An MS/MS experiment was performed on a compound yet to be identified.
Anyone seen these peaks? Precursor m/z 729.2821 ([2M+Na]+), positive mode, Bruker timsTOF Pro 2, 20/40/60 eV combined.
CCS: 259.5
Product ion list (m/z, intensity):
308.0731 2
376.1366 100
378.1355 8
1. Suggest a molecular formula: C18H24FNO3S
2. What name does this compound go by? 3-(cyclopentanesulfonyl)-N-{[1-(4-fluorophenyl)cyclopropyl]methyl}propanamide
3. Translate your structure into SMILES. O=C(CCS(=O)(=O)C1CCCC1)NCC1(c2ccc(F)cc2)CC1
